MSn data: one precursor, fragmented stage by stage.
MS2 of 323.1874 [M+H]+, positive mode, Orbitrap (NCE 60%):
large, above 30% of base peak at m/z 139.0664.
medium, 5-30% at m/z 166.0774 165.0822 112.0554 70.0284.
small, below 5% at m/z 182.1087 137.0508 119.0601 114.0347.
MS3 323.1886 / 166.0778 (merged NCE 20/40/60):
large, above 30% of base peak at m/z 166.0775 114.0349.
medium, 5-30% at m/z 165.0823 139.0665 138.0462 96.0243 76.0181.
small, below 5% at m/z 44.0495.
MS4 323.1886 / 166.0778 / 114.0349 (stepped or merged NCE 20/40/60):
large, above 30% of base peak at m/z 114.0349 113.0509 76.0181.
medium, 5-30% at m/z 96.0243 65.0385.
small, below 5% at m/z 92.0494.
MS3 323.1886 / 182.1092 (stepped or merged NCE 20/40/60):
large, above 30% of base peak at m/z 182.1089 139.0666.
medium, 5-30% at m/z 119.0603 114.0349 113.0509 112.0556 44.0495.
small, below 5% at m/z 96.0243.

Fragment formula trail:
C16H24FN4O2+, minus C8H15NO2 gives C8H9FN3+
C16H24FN4O2+, minus C7H11NO2 gives C9H13FN3+
Formula	C16H23FN4O2
Smiles	c1cnc(N2CCN(C(=O)NCC3(C)CCOC3)CC2)c(F)c1
